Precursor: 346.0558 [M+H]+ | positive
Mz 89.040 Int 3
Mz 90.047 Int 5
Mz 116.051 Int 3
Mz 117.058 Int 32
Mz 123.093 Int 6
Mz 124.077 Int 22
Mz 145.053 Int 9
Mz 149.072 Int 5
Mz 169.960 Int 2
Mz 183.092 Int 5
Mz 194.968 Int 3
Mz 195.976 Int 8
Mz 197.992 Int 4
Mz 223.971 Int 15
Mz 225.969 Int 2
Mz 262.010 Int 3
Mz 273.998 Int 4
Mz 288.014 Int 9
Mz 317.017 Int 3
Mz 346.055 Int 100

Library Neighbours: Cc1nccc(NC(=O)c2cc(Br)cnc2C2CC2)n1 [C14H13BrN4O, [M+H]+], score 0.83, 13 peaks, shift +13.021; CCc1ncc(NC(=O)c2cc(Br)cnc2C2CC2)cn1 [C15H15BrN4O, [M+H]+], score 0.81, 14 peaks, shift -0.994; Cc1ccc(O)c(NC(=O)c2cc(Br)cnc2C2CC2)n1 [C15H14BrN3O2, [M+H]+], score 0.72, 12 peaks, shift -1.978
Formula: C16H16BrN3O
Fragments: 288.014 C13H11BrN3+, 223.971 C9H7BrNO+, 195.976 C8H7BrN+, 149.072 C8H9N2O+, 145.053 C9H7NO+, 123.093 C7H11N2+, 117.058 C8H7N+, 90.047 C7H6+
Groups: amide, pyridine, aryl bromide
Smiles: Cc1cc(NC(=O)c2cc(Br)cnc2C2CC2)cc(C)n1
Name: 5-bromo-2-cyclopropyl-N-(2,6-dimethylpyridin-4-yl)pyridine-3-carboxamide
Instrument: Bruker timsTOF Pro 2
Collision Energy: stepped 20/40/60 eV
Ccs: 179.6
